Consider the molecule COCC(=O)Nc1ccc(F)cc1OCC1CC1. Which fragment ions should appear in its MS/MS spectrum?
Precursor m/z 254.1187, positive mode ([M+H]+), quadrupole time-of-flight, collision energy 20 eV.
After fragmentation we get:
mz	140.0511	152.0513	166.0672	194.0617	194.0983	200.0720	204.0806	212.0722	254.1198
Rel. Int.	77	87	17	25	100	48	6	36	29
Collision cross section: 153.0
